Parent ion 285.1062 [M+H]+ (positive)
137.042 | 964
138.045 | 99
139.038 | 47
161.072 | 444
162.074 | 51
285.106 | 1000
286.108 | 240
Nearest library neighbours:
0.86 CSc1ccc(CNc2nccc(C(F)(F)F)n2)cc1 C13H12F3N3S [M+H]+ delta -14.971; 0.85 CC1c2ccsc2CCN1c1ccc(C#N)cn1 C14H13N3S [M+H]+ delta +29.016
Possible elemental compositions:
C16H16N2OS (+2.1 ppm), C17H17O2P (+8.1 ppm), C8H13ClN10 (-8.4 ppm), C8H15ClF2N6O (+8.9 ppm); 34 CHNOPSFCl formulas within 10 ppm
Deduce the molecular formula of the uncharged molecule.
C16H16N2OS
Substructures:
lactam, aniline nitrogen, thioether, benzene ring
Enter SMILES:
CSc1ccc(CNc2ccc3c(c2)C(=O)NC3)cc1
Identified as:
6-({[4-(methylsulfanyl)phenyl]methyl}amino)-2,3-dihydro-1H-isoindol-1-one
MS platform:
Bruker timsTOF Pro 2
Which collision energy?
20 eV
Collision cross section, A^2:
172.1
